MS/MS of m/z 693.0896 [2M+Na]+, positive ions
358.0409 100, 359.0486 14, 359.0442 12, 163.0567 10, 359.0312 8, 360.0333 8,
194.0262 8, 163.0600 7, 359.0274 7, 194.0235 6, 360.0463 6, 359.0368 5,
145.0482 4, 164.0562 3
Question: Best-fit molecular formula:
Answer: C13H13N5O2S2
Question: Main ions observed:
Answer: 163.0600 C5H8N4NaO+; 145.0482 C5H6N4Na+
Question: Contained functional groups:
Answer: amide; thioether; thiophene
Question: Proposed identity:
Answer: 2-[3-methyl-5-({[5-(thiophen-2-yl)-1,3-oxazol-2-yl]methyl}sulfanyl)-4H-1,2,4-triazol-4-yl]acetamide
Question: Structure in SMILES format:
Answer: n1nc(SCc2ncc(-c3cccs3)o2)n(CC(N)=O)c1C
Question: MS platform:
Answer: Bruker timsTOF Pro 2
Question: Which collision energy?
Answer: 40 eV
Question: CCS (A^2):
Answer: 254.2
